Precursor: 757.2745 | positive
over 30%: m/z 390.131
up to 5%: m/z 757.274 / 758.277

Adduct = [2M+Na]+
Formula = C21H21NO5
Rdbe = 12
Instrument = Bruker timsTOF Pro 2
Collision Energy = 20/40/60 eV combined
Ccs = 259.4
